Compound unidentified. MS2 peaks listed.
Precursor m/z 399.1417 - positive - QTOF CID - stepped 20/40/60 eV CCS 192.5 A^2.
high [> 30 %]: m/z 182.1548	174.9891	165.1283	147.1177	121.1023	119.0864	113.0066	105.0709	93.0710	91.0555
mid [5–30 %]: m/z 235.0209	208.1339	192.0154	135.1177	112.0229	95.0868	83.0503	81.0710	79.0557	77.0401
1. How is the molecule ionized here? [M+H]+
2. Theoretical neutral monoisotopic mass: 398.1334
3. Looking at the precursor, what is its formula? C18H27N2O4S2+
4. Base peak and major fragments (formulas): 182.1548 C11H20NO+; 174.9891 C6H7O2S2+; 121.1023 C9H13+
5. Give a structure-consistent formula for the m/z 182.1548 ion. C11H20NO+
6. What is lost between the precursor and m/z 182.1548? C7H7NO3S2
7. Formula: C18H26N2O4S2
8. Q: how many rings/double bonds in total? 7
9. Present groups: urea, thiophene
10. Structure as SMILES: C1N(C(=O)NCc2ccc(S(C)(=O)=O)s2)C(C2CCOCC2)C12CCC2
